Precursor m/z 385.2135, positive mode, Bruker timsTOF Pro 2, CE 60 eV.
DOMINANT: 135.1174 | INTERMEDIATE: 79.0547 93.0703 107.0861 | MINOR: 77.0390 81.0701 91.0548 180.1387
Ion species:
[M+H]+
Identify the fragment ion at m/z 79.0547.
C6H7+
Diagnostic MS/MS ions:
77.0390 = phenyl
Which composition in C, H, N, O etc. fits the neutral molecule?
C22H28N2O4
Determine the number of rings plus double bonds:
10
Write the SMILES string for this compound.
COC(=O)c1cccc(NC(=O)CCNC(=O)C23CC4CC(CC(C4)C2)C3)c1
State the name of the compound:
methyl 3-{3-[(adamantan-1-yl)formamido]propanamido}benzoate
